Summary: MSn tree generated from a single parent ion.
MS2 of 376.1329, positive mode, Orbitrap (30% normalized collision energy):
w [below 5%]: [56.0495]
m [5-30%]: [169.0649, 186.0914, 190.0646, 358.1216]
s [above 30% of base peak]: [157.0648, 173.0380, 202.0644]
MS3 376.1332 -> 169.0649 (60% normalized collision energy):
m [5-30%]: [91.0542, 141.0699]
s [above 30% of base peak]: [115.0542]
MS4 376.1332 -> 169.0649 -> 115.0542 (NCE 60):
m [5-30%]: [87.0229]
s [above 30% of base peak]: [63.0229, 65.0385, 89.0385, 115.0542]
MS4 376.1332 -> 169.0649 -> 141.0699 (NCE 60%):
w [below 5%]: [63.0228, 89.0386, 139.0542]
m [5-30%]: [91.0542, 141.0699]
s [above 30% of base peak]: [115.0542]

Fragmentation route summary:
C18H22N3O4S+ -(C6H13N3O3S)-> C12H9O+ -(C3H2O)-> C9H7+
C18H22N3O4S+ -(C6H13N3O3S)-> C12H9O+ -(CO)-> C11H9+
Which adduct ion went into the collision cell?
[M+H]+
State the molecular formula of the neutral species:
C18H21N3O4S
2D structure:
c1(C)nn(C)c(C)c1S(=O)(=O)N1CCC2(CC1)OC(=O)c1ccccc12
